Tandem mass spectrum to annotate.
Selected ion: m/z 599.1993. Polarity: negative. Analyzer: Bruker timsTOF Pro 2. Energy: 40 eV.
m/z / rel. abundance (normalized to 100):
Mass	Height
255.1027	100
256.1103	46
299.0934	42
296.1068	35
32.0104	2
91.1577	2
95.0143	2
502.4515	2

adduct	[2M-H]-
formula	C15H13FN4O2
rdbe	11
groups	carboxylic acid; benzene ring; pyrazole; aryl fluoride
smiles	Cc1nn(C)cc1-c1nn(-c2ccc(F)cc2)cc1C(=O)O
